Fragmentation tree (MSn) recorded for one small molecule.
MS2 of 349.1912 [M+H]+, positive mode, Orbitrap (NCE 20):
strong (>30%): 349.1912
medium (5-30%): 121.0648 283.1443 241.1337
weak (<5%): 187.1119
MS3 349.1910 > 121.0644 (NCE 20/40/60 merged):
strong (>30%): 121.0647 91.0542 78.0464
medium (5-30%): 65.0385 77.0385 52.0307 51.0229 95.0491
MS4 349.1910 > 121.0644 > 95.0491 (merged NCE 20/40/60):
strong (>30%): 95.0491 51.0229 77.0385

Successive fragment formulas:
C22H25N2O2+ -(C14H16N2O)-> C8H9O+ -(C2H2)-> C6H7O+
Proposed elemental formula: C22H24N2O2. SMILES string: COc1cccc(CN2C(=O)C3CCCC3=Nc3cc(C)c(C)cc32)c1.
